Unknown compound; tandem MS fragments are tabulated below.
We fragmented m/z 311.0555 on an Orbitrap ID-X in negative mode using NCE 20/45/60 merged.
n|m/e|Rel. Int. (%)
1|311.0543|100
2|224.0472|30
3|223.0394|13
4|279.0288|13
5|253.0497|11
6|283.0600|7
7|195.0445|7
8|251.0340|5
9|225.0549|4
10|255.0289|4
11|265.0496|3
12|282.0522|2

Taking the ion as [M-H]-, the neutral mass is 311.0555 + 1.0073 = 312.0628 Da.
Entry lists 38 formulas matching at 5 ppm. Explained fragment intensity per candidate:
C9H13F5O6 -1.5 ppm, 100%
C6H16F3N4O3PS -1.6 ppm, 100%
C17H12O6 -2.0 ppm, 100%
C8H14FN4O6P -2.3 ppm, 100%
Coverage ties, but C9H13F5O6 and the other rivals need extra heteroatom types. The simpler C17H12O6 is right (-2.0 ppm; RDBE 12).
Major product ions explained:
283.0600 C16H11O5-, loss of carbon monoxide (CO)
279.0288 C16H7O5-, loss of methanol (CH4O)
255.0289 C14H7O5-, loss of C3H4O
253.0497 C15H9O4-, loss of C2H2O2
251.0340 C15H7O4-, loss of C2H4O2
225.0549 C14H9O3-, loss of C3H2O3
224.0472 C14H8O3-, loss of C3H3O3
223.0394 C14H7O3-, loss of C3H4O3
195.0445 C13H7O2-, loss of C4H4O4
Possible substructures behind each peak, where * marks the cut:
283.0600 *C(=O)c1c(O)cc2c(c1C)C(=O)c1c(O)cccc1C2=O
279.0288 *C(=O)c1c(O)cc2c(c1C)C(=O)c1c(O)cccc1C2=O
253.0497 *c1c(O)cc2c(c1C)C(=O)c1c(O)cccc1C2=O
251.0340 *c1c(O)cc2c(c1C)C(=O)c1c(O)cccc1C2=O
Where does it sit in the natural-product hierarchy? Polyketides > Polycyclic aromatic polyketides > Anthraquinones and anthrones
What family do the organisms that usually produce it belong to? Asphodelaceae
The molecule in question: aloesaponarin I (C17H12O6), SMILES c1cc(O)c2c(c1)C(=O)c1cc(O)c(C(=O)OC)c(C)c1C2=O.
